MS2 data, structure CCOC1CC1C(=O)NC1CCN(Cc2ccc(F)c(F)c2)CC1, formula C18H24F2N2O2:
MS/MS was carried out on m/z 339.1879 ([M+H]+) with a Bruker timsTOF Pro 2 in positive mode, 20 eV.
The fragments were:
strong (>30%): 208.094 210.109 339.189
medium (5-30%): 85.029 127.036 227.136 293.147
